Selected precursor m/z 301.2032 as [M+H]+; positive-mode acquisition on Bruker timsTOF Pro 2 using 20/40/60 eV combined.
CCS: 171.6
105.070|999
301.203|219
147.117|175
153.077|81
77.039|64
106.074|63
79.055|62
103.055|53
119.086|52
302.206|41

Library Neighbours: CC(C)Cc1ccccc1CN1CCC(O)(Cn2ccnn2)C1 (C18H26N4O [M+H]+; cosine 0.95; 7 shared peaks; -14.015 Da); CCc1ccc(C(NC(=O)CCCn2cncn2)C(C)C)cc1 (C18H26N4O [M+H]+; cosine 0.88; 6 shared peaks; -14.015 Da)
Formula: C17H24N4O
Fragments: 153.077 C6H9N4O+, 147.117 C11H15+, 105.070 C8H9+, 79.055 C6H7+, 77.039 C6H5+
Smiles: CC(C)Cc1ccccc1CN1CCOCC1c1nc[nH]n1
